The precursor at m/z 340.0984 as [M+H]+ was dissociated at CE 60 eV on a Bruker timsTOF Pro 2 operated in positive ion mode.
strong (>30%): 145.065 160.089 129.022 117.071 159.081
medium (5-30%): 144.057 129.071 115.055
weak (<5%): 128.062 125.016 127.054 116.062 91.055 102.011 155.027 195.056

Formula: C16H19Cl2N3O
Name: 8-chloro-N-[(4-chloro-1-methyl-1H-pyrazol-3-yl)methyl]-7-methoxy-1,2,3,4-tetrahydronaphthalen-1-amine
Smiles: COc1ccc2c(c1Cl)C(NCc1nn(C)cc1Cl)CCC2
